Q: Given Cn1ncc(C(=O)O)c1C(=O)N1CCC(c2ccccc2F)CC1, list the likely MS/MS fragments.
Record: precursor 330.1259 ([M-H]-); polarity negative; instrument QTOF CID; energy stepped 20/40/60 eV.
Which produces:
<peaks>
  81.0465,20
  93.0353,6
  95.0306,7 [C6H4F-]
  105.0469,5
  150.0673,21 [C7H8N3O-]
  184.0771,16 [C12H10NO-]
  204.0835,100 [C12H11FNO-]
  211.0886,85
  223.0876,9
  266.1303,39 [C16H16N3O-]
  286.1369,76 [C16H17FN3O-]
  330.1272,44 [C17H17FN3O3-]
</peaks>
Ion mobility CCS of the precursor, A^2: 178.6
